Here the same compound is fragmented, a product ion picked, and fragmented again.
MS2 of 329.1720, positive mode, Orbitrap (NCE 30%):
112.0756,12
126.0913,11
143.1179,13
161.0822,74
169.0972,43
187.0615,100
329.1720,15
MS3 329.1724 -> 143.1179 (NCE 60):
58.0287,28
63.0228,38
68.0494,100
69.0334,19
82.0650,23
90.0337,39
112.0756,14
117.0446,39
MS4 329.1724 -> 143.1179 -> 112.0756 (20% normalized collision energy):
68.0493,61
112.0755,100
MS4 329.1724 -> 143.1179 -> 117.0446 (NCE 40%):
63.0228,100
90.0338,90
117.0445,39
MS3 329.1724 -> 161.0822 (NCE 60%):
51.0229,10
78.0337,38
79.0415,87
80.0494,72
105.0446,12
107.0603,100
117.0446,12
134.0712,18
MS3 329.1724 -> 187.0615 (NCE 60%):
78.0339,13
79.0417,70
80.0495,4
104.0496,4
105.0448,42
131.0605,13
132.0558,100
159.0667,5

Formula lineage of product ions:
C16H21N6O2+ -(C9H6N4O)-> C7H15N2O+ -(CH5N)-> C6H10NO+
C16H21N6O2+ -(C9H6N4O)-> C7H15N2O+ -(H10O)-> C7H5N2+
C16H21N6O2+ -(C8H12N2O2)-> C8H9N4+
C16H21N6O2+ -(C7H14N2O)-> C9H7N4O+
{"adduct": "[M+H]+", "formula": "C16H20N6O2", "smiles": "CN1CC(CCNC(=O)Nc2cnn(-c3ccncc3)c2)CC1=O"}
